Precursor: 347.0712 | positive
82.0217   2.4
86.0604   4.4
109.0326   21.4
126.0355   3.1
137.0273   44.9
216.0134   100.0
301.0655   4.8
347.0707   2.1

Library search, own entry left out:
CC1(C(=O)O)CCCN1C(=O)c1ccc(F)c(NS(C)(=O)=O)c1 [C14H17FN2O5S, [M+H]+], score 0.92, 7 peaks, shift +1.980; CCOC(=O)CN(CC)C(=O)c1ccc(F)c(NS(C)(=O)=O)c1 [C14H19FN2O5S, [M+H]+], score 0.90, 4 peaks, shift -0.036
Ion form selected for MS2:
[M+H]+
Neutral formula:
C13H15FN2O6S
Annotate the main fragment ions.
301.0655 C12H14FN2O4S+; 216.0134 C8H7FNO3S+; 86.0604 C4H8NO+
Losses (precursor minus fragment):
CH2O2 (formic acid (or H2O + CO)) to 301.0655
Substructure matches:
carboxylic acid, amide, aniline nitrogen, sulfonamide, benzene ring, morpholine, aryl fluoride
Output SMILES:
CS(=O)(=O)Nc1cc(C(=O)N2CCOCC2C(=O)O)ccc1F
MS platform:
Bruker timsTOF Pro 2
CE:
stepped 20/40/60 eV
Collision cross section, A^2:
174.3
